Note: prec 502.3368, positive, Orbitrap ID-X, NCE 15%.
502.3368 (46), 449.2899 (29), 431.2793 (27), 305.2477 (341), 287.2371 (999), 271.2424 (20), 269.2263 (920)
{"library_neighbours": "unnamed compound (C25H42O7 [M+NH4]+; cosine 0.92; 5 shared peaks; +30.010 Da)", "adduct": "[M+NH4]+", "candidate_formulas": "C26H44O8 (-1.3 ppm), C15H37F5N10O2 (+1.8 ppm), C23H50ClN2O2PS (+2.2 ppm), C20H40ClF3N8 (+2.7 ppm), C19H44N6O6S (-2.7 ppm); 48 CHNOPSFCl formulas within 5 ppm", "formula": "C26H44O8", "fragments": "305.2477 C20H33O2+; 287.2371 C20H31O+; 269.2263 C20H29+", "class": "Terpene glycosides", "np_class": "Terpenoids / Diterpenoids / Labdane diterpenoids", "smiles": "C=C1C(OC2OC(CO)C(O)C(O)C2O)CC2C(C)(C)C(O)CCC2(C)C1CCC(C)=CCO", "reported_from": "Acanthospermum hispidum"}
